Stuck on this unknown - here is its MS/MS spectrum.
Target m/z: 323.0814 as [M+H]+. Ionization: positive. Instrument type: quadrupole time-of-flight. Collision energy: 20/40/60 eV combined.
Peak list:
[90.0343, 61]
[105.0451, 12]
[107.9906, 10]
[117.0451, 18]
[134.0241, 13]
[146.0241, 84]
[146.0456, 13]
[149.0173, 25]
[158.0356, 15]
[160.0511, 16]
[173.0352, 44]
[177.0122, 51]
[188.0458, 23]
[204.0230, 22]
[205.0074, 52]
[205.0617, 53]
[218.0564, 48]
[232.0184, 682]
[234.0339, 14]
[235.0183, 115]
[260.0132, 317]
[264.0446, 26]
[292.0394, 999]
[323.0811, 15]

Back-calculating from [M+H]+, 323.0814 - 1.0073 yields a neutral mass of 322.0741 Da.
Formula: C13H14N4O4S, +1.7 ppm, RDBE 9 (one of 84 candidates at 10 ppm).
Fragment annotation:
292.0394 C12H10N3O4S+, loss of methylamine (CH5N)
260.0132 C11H6N3O3S+, loss of C2H9NO
235.0183 C10H7N2O3S+, loss of C3H8N2O
232.0184 C10H6N3O2S+, loss of C3H9NO2
205.0074 C9H5N2O2S+, loss of C4H10N2O2
Candidate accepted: CNC(=O)CSc1nc2nc(C)cc(C(=O)OC)c2c(=O)[nH]1, C13H14N4O4S.
